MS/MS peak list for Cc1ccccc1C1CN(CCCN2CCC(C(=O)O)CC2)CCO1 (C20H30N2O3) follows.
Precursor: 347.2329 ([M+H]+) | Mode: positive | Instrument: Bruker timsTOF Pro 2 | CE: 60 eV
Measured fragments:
Mz = np.array([84.081, 91.055, 96.081, 99.045, 103.055, 105.070, 115.055, 117.070, 119.086, 128.062, 130.065, 131.082, 142.087, 160.113, 170.118, 190.123])
ab = np.array([7, 13, 4, 20, 3, 15, 5, 19, 23, 5, 4, 13, 100, 7, 15, 13])
annotation = ["C5H10N+", "C7H7+", "C6H10N+", "C5H7O2+", "C8H7+", "C8H9+", "C9H7+", "C9H9+", "C9H11+", "C10H8+", "C9H8N+", "", "C7H12NO2+", "C11H14N+", "C9H16NO2+", "C12H16NO+"]
